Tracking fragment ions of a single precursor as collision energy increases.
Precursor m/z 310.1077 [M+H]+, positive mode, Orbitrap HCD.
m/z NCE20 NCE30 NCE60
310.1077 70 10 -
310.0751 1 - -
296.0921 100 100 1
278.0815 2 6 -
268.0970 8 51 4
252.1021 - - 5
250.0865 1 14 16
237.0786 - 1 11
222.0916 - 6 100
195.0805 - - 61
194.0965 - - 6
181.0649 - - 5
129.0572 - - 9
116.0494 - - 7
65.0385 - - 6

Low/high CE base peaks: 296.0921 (C17H14NO4+) / 222.0916 (C15H12NO+).
{"formula": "C18H15NO4", "smiles": "COC(=O)c1nc(C)c2cc(Oc3ccccc3)ccc2c1O"}
